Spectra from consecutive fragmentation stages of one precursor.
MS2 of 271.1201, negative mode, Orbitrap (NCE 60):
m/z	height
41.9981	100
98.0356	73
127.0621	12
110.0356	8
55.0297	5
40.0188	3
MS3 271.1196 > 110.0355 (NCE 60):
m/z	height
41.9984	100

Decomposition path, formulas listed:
C14H15N4O2- -(C10H11NO)-> C4H4N3O-
- Precursor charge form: [M-H]-
- Elemental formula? C14H16N4O2
- Structure, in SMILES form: O=C(NCCc1n[nH]c(=O)[nH]1)C1CC1c1ccccc1
